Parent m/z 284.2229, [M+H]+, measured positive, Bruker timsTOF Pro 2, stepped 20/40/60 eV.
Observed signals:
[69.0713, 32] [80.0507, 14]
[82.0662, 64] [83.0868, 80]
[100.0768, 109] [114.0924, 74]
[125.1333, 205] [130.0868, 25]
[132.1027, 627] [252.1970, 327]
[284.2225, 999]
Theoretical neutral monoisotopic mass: 283.2147
Major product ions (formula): 252.1970 C15H26NO2+; 132.1027 C6H14NO2+; 125.1333 C9H17+; 114.0924 C6H12NO+; 100.0768 C5H10NO+; 83.0868 C6H11+; 82.0662 C5H8N+; 69.0713 C5H9+
Losses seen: CH4O (methanol) to 252.1970
Molecular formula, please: C16H29NO3
What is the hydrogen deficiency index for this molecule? 3
What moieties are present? amide, alcohol, methoxy, pyrrolidine
Structure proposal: COCC1CC(O)CN1C(=O)C1CC(C)CC(C)(C)C1
Which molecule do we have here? (3R,5S)-5-(methoxymethyl)-1-(3,3,5-trimethylcyclohexanecarbonyl)pyrrolidin-3-ol
